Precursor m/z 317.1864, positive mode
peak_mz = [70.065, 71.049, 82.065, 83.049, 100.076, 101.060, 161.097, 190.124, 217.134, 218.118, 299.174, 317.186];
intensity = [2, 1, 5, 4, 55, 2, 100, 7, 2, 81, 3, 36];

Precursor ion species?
[M+H]+
Neutral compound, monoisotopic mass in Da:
316.1787
Formula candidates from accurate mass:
C9H26FN6O3P (+1.0 ppm), C18H24N2O3 (+1.4 ppm), C12H25N6O2P (+4.6 ppm); 24 CHNOPSFCl formulas within 10 ppm
Formula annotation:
C18H24N2O3
Which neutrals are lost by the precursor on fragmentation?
H2O (water) to 299.174
Which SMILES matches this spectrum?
CC(C)(C)c1ccc(C(=O)NCC(=O)N2CCC23COC3)cc1
Instrument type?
Bruker timsTOF Pro 2
CE:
20 eV
CCS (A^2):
186.3
